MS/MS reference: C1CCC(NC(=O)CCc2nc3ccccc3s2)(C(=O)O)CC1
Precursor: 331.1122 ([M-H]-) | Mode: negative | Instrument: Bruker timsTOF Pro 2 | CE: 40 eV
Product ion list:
[142.087:100], [134.008:32], [123.015:7]
[124.023:3], [160.023:3]
Ion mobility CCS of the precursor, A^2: 188.4
